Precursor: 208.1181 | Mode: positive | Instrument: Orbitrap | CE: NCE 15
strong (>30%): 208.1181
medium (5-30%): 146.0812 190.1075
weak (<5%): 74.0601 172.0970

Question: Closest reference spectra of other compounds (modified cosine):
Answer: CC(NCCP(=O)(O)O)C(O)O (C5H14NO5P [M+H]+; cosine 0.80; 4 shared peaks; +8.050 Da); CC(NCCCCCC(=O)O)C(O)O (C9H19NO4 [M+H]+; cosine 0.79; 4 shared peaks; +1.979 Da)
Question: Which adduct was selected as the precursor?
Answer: [M+H]+
Question: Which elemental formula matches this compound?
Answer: C8H17NO5
Question: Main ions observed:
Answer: 190.1075 C8H16NO4+; 146.0812 C6H12NO3+
Question: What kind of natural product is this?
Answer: Alkaloids / Ornithine alkaloids / Pyrrolidine alkaloids
Question: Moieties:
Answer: alcohol; tertiary amine; piperidine
Question: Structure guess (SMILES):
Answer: OCCN1CC(O)C(O)C(O)C1CO
Question: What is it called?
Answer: Miglitol
Question: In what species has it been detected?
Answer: Hintonia latiflora
